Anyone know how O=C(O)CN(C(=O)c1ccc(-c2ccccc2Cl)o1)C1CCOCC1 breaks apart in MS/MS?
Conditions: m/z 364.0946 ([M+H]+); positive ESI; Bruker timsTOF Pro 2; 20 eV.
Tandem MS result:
m/z	INTENSITY	annotation
85.0655	22	C5H9O+
114.0918	52	C6H12NO+
191.0264	23
205.0058	999	C11H6ClO2+
234.0325	62	C12H9ClNO2+
262.0274	49	C13H9ClNO3+
280.0378	566	C13H11ClNO4+
364.0951	70	C18H19ClNO5+
CCS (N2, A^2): 180.9
